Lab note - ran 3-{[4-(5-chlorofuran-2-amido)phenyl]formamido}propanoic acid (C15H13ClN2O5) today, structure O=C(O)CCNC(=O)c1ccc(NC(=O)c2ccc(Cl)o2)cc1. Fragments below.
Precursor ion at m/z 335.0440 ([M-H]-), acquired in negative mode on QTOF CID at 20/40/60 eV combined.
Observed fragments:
Tall	263.0225 [C12H8ClN2O3-] / 335.0441 [C15H12ClN2O5-]
Medium	135.0564 [C7H7N2O-] / 161.0356 [C8H5N2O2-] / 184.0404 [C11H6NO2-] / 220.0171 [C11H7ClNO2-] / 233.0569 [C11H9N2O4-] / 271.0715 [C14H11N2O4-]
Short	207.0778 [C10H11N2O3-] / 227.0454 [C12H7N2O3-]
